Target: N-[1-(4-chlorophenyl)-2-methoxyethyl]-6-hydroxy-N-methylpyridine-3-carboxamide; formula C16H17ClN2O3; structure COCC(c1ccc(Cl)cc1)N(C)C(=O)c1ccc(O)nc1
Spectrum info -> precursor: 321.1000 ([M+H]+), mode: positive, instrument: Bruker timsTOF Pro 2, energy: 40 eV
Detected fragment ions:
# STRONG [> 30 %]
153.0670 122.0247 137.0163 169.0419 135.0554 102.0477 124.0399 134.0740
